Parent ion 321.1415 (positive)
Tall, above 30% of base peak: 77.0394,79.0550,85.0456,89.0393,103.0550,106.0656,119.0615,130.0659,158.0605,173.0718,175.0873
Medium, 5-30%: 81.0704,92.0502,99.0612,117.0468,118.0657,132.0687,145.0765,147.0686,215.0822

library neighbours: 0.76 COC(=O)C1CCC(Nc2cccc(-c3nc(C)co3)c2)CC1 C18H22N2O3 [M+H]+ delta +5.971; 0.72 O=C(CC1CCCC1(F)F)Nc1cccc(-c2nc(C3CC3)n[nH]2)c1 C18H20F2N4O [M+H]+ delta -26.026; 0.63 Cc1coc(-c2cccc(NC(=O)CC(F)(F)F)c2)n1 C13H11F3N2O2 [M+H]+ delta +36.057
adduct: [M+H]+
formula: C17H18F2N2O2
smiles: Cc1coc(-c2cccc(NC(=O)CC3CCCC3(F)F)c2)n1
name: 2-(2,2-difluorocyclopentyl)-N-[3-(4-methyl-1,3-oxazol-2-yl)phenyl]acetamide
instrument: Bruker timsTOF Pro 2
collision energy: 60 eV
ccs: 178.7
